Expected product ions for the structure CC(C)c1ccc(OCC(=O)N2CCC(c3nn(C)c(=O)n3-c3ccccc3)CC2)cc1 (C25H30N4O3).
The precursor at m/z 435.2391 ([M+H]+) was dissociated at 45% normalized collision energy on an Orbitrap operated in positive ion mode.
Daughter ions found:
70.065/173 82.065/98 84.081/168 96.081/124 100.075/76 107.049/226 121.101/87 147.091/77 149.096/577 189.089/118 202.097/562 228.113/763 257.139/999 259.155/939 271.155/438 299.150/211
